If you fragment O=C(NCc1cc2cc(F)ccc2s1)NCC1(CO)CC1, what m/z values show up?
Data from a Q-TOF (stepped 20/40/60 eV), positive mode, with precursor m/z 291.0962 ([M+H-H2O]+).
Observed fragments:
67.054 (0.04) 84.081 (0.24) 101.039 (0.03) 121.045 (0.04) 133.045 (0.04) 139.087 (0.02) 145.011 (0.07) 165.017 (1.00) 167.014 (0.06) 291.097 (0.23)
Collision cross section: 167.6
